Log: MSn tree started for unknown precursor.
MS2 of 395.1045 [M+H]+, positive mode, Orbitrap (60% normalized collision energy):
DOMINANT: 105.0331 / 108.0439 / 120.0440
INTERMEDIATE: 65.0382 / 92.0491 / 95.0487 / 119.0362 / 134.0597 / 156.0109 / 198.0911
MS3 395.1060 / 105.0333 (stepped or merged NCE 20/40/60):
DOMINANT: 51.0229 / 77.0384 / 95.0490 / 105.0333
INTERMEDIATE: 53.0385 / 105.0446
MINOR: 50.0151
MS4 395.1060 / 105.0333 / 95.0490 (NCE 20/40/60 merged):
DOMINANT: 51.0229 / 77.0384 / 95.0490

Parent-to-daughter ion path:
C21H19N2O4S+, minus C14H14N2O3S gives C7H5O+
Suggest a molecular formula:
C21H18N2O4S
Proposed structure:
CC(=O)Nc1ccc(S(=O)(=O)Nc2ccc(C(=O)c3ccccc3)cc2)cc1
